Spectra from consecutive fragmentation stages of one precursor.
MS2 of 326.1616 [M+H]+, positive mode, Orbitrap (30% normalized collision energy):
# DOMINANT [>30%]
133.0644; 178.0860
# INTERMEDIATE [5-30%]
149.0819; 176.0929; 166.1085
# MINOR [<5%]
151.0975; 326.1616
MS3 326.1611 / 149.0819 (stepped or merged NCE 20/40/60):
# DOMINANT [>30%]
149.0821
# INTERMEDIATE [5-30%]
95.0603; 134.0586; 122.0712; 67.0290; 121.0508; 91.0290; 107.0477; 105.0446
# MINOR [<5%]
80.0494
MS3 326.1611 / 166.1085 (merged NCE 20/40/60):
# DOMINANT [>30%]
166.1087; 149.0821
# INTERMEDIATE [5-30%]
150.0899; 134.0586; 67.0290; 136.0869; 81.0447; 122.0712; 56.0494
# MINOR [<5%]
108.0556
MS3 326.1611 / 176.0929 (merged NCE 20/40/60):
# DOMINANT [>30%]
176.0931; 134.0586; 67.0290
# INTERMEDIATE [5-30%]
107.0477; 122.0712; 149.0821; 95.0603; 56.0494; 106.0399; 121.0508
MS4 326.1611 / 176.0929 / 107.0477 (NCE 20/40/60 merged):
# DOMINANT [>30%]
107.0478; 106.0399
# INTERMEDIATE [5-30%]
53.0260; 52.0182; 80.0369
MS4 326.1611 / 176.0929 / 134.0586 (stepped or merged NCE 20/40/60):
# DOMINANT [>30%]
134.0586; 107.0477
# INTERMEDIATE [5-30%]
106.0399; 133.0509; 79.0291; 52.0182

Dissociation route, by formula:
C17H20N5O2+, minus C10H11NO2 gives C7H9N4+
C17H20N5O2+, minus C10H8O2 gives C7H12N5+
C17H20N5O2+, minus C9H10O2 gives C8H10N5+, minus C2H4N gives C6H6N4+
State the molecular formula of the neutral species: C17H19N5O2. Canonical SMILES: CCc1nn(C)c2n[nH]c(NC(=O)C3CCc4cccc(O)c43)c12.
